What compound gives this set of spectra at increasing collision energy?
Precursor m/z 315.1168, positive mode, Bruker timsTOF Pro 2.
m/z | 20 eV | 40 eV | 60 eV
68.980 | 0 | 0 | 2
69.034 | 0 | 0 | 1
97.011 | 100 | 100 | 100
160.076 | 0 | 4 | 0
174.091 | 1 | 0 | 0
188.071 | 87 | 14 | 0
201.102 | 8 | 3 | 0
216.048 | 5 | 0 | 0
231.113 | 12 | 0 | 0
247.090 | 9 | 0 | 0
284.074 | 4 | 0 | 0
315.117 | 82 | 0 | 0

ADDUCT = [M+H]+
FORMULA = C17H18N2O2S
SMILES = CN(Cc1ccsc1)C(=O)c1cccc(NC(=O)C2CC2)c1
